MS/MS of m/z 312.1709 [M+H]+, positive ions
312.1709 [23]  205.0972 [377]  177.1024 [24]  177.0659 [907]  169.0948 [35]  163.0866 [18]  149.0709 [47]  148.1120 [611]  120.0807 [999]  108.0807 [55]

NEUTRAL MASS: 311.1634
CANDIDATE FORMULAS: C10H23ClFN7O (-0.1 ppm), C18H21N3O2 (+0.8 ppm), C15H22FN3O3 (-2.9 ppm); 13 CHNOPSFCl formulas within 5 ppm
FORMULA: C18H21N3O2
SMILES: CN(CCCNc1cccc2c1NC(=O)CO2)c1ccccc1
INSTRUMENT: Orbitrap ID-X
COLLISION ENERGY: NCE 30%
